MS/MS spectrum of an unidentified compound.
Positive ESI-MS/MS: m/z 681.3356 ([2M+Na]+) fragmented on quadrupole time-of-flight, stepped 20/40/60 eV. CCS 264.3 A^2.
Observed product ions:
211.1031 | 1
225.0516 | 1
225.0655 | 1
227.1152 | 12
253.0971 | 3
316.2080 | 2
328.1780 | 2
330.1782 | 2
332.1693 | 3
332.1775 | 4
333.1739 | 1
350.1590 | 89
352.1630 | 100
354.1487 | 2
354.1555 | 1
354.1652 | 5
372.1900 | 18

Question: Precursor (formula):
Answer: C36H46N6NaO6+
Question: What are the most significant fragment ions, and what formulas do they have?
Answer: 352.1630 C18H23N3NaO3+; 253.0971 C15H13N2O2+
Question: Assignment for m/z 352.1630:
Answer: C18H23N3NaO3+
Question: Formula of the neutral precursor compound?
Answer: C18H23N3O3
Question: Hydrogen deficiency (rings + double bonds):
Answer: 9
Question: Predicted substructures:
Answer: amide; urea; benzene ring
Question: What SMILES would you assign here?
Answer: O=C(NCC(=O)N1CCc2ccccc21)N1CC2(CCOCC2)C1
Question: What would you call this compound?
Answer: N-[2-(2,3-dihydro-1H-indol-1-yl)-2-oxoethyl]-7-oxa-2-azaspiro[3.5]nonane-2-carboxamide
